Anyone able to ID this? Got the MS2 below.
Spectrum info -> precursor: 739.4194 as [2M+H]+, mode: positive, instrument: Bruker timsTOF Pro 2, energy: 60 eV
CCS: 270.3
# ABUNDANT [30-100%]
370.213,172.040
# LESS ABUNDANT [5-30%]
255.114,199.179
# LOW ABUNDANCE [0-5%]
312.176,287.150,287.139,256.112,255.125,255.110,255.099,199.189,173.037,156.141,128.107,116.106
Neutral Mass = 369.2052
Fragments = 370.213 C21H28N3O3+, 255.114 C15H15N2O2+, 199.179 C11H23N2O+, 172.040 C10H6NO2+, 116.106 C6H14NO+
Formula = C21H27N3O3
Groups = amide, tertiary amine, benzene ring, pyridine, piperidine, morpholine
Smiles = CC1CN(C2CCN(C(=O)c3cccc4ccc(O)nc34)CC2)CC(C)O1
